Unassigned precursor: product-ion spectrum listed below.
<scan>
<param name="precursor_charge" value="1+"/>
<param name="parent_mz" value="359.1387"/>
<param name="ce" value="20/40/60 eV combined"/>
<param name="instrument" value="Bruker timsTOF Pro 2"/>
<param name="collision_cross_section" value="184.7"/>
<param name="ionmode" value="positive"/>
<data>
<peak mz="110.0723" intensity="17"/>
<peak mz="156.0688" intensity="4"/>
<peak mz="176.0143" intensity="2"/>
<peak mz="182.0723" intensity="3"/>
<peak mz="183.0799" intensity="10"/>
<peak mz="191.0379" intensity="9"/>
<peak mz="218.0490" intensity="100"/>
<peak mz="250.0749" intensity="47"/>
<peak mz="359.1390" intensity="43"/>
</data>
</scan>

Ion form [M+H]+; neutral M computed as 359.1387 - 1.0073 = 358.1314.
Elemental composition C17H19ClN6O (+1.5 ppm, RDBE 11), picked from 91 formulas within 10 ppm.
Assign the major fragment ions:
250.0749 C12H13ClN3O+, loss of C5H7N3
218.0490 C11H9ClN3+, loss of C6H11N3O
191.0379 C10H8ClN2+, loss of C7H12N4O
110.0723 C5H8N3+, loss of C12H12ClN3O
Here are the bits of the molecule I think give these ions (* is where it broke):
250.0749 *C1CC(OC)CN1c1ncc(Cl)c(C)c1C#N
218.0490 *C1CC(*)N(c2ncc(Cl)c(C)c2C#N)C1
110.0723 *c1nnc2n1CCC2
Taken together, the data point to COC1CC(c2nnc3n2CCC3)N(c2ncc(Cl)c(C)c2C#N)C1 (C17H19ClN6O).
